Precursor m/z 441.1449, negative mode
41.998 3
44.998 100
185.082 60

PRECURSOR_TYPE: [M+HCOO]-
Molecular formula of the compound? C20H21ClN6O
Determine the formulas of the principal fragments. 41.998 CNO-
Assigned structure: O=C(NCCn1nc(-c2cnccn2)cc1C1CC1)NCc1ccc(Cl)cc1
Instrument: Orbitrap ID-X
Collision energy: NCE 60%
